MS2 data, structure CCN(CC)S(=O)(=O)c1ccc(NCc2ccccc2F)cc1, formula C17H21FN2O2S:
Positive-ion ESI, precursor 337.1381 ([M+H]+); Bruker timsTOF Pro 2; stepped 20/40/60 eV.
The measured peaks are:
| m/z | rel. int. | ion |
|---|---|---|
| 83.029 | 3 |  |
| 109.045 | 100 | C7H6F+ |
| 183.061 | 3 | C13H8F+ |
| 185.064 | 2 |  |
| 200.088 | 24 | C13H11FN+ |
| 216.083 | 17 |  |
| 264.050 | 36 | C13H11FNO2S+ |
| 266.047 | 2 |  |
Collision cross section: 179.5
